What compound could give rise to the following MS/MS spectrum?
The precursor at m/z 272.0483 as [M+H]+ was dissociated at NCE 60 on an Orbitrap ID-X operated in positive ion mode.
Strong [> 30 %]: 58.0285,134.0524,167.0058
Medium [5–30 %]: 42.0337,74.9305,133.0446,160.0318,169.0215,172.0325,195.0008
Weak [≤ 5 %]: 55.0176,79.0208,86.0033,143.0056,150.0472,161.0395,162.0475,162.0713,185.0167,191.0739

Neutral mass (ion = [M+H]+): 272.0483 - 1.0073 = 271.0410 Da.
Formula: C12H11ClFNO3, -0.5 ppm, RDBE 7 (one of 16 candidates at 5 ppm).
Formulas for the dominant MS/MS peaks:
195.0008 C10H5ClFO+, loss of C2H7NO2
172.0325 C8H8ClFN+, loss of C4H4O3
169.0215 C9H7ClF+, loss of C3H5NO3
167.0058 C9H5ClF+, loss of C3H7NO3
161.0395 C10H6FO+, loss of C2H6ClNO2
134.0524 C9H7F+, loss of C3H5ClNO3
133.0446 C9H6F+, loss of C3H6ClNO3
58.0285 C2H4NO+, loss of C10H8ClFO2
42.0337 C2H4N+, loss of C10H8ClFO3
Rough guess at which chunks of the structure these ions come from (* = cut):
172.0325 *C(c1ccc(Cl)c(F)c1)N(*)C
58.0285 *C(=O)N(*)C
The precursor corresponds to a C12H11ClFNO3 species with structure CN1C(=O)CC(C(=O)O)C1c1ccc(Cl)c(F)c1.
